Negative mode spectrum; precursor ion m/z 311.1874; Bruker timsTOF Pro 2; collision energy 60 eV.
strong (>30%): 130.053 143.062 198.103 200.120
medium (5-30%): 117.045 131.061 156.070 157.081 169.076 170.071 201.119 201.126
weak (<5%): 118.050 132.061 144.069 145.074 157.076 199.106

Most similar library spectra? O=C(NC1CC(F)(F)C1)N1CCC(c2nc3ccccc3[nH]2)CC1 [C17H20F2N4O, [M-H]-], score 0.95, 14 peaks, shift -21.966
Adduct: [M-H]-
From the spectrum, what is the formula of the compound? C18H24N4O
Functional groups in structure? urea; benzene ring; piperidine; imidazole
Give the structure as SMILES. O=C(NCC1CCC1)N1CCC(c2nc3ccccc3[nH]2)CC1
